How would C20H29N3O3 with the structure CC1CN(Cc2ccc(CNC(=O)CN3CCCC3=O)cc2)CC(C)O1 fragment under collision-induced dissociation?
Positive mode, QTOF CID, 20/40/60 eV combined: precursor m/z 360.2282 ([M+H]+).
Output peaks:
98.061	100
360.229	71
126.055	36
245.129	20
70.066	8
218.155	7
201.139	4
120.081	3
132.081	3
119.073	2
